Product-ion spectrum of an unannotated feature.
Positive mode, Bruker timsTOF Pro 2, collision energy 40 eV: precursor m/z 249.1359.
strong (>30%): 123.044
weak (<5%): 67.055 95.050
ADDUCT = [M+H]+
FORMULA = C12H16N4O2
GROUPS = amide, furan
SMILES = CCn1ncnc1CNC(=O)c1c(C)coc1C
